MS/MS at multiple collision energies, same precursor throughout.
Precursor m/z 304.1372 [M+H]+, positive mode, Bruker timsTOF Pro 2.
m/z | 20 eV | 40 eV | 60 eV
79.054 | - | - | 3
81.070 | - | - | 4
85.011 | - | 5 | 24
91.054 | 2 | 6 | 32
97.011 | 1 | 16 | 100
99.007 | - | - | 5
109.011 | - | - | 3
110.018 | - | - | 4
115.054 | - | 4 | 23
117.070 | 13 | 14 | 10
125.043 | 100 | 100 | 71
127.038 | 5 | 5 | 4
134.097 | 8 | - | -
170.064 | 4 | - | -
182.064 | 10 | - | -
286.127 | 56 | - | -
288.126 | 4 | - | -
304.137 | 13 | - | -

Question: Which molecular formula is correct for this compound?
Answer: C17H21NO2S
Question: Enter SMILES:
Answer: CC(C)(C(=O)NCC(O)Cc1ccccc1)c1cccs1
